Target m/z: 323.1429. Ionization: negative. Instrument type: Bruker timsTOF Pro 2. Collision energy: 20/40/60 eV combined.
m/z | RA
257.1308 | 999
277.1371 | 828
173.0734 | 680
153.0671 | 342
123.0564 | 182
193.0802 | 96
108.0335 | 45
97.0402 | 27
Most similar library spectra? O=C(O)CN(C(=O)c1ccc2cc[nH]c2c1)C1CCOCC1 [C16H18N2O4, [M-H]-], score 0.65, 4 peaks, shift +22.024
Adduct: [M+HCOO]-
Formula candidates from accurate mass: C14H24ClFO2 (-0.7 ppm), C12H20F2N2O3 (+1.8 ppm), C13H27O2PS (-8.1 ppm); 15 CHNOPSFCl formulas within 10 ppm
Q: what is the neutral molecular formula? C12H20F2N2O3
Label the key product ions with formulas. 277.1371 C12H19F2N2O3-, 257.1308 C12H18FN2O3-, 173.0734 C7H10FN2O2-
Functional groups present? amide; alcohol; tertiary amine; morpholine
Predicted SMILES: CC1(O)CC(NC(=O)C2COCCN2CC(F)F)C1
